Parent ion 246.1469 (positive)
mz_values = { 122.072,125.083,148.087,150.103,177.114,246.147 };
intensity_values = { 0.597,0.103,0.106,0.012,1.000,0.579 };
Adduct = [M+H]+
Candidate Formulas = C11H15N7 (+3.0 ppm), C15H19NO2 (-8.0 ppm), C10H19N3O4 (+8.4 ppm); 7 CHNOPSFCl formulas within 10 ppm
Formula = C11H15N7
Precursor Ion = C11H16N7+
Fragments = 177.114 C9H13N4+; 148.087 C8H10N3+; 125.083 C5H9N4+; 122.072 C6H8N3+
Smiles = n1cccnc1N1CCN(Cc2nc[nH]n2)CC1
Instrument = Bruker timsTOF Pro 2
Collision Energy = 20 eV
Ccs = 156.2
